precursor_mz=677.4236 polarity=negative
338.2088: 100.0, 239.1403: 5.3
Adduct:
[2M-H]-
Neutral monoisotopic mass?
339.2158
Give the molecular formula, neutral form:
C17H29N3O4
Which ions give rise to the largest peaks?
338.2088 C17H28N3O4-; 239.1403 C12H19N2O3-
Unsaturation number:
5
Annotated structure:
CC(C)CNC(=O)N1CCCC(C(=O)N2CCC(C(=O)O)CC2)C1
Compound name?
1-{1-[(2-methylpropyl)carbamoyl]piperidine-3-carbonyl}piperidine-4-carboxylic acid
Which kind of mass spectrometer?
Bruker timsTOF Pro 2
Collision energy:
40 eV
CCS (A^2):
256.7
